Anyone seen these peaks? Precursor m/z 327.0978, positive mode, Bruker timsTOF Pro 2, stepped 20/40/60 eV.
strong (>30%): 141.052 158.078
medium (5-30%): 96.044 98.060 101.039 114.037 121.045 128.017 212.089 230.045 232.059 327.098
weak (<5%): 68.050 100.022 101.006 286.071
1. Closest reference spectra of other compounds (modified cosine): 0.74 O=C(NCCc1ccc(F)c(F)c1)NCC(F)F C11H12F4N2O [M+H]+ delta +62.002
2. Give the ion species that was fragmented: [M+H]+
3. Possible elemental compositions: C15H16F2N2O2S (+1.4 ppm), C13H18F3O4P (+3.2 ppm), C10H16F6N2OS (+5.4 ppm); 78 CHNOPSFCl formulas within 10 ppm
4. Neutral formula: C15H16F2N2O2S
5. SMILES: Cc1cc(CSCC(=O)NCCc2c(F)cccc2F)on1
6. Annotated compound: N-[2-(2,6-difluorophenyl)ethyl]-2-{[(3-methyl-1,2-oxazol-5-yl)methyl]sulfanyl}acetamide
